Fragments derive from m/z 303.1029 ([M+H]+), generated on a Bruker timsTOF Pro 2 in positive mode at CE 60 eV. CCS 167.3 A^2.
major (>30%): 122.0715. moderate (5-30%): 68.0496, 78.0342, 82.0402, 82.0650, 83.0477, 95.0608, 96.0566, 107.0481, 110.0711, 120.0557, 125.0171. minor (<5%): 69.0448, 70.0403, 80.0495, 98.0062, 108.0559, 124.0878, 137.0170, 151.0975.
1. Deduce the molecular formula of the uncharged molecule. C13H14N6OS
2. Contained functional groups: secondary amine, thiophene
3. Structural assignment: c1nc2n(n1)CC(NCc1nc(-c3cccs3)no1)CC2
